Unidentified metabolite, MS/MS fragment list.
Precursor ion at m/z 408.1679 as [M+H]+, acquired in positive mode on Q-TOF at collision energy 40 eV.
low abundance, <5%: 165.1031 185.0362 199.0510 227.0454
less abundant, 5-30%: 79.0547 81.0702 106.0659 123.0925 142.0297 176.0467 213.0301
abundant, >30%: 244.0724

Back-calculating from [M+H]+, 408.1679 - 1.0073 yields a neutral mass of 407.1606 Da.
For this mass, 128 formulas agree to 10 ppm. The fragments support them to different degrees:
C18H22FN5O5 +0.3 ppm, 100%
C16H24F3N5O2S +0.8 ppm, 100%
C19H26N3O5P -0.9 ppm, 100%
C21H21N5O4 +3.1 ppm, 100%
Fragment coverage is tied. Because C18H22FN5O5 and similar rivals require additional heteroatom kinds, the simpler C21H21N5O4 is chosen (+3.1 ppm; RDBE 14).
Key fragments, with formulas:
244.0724 C12H10N3O3+, loss of C9H12N2O
213.0301 C11H5N2O3+, loss of C10H17N3O
176.0467 C8H6N3O2+, loss of C13H16N2O2
123.0925 C7H11N2+, loss of C14H11N3O4
106.0659 C7H8N+, loss of C14H14N4O4
81.0702 C6H9+, loss of C15H13N5O4
79.0547 C6H7+, loss of C15H15N5O4
Everything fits Cc1nc(C2(NC(=O)c3cc(-c4ccco4)nc4onc(C)c34)CCCCC2)no1, a C21H21N5O4 molecule.
